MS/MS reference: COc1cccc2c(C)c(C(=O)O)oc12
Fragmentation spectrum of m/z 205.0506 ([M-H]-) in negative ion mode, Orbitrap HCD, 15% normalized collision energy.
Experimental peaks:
+++ 30-100%: 161.060 [C10H9O2-]
++ 5-30%: 119.050 [C8H7O-]	133.065 [C9H9O-]	205.050 [C11H9O4-]
+ 0-5%: 103.055 [C8H7-]	177.055 [C10H9O3-]
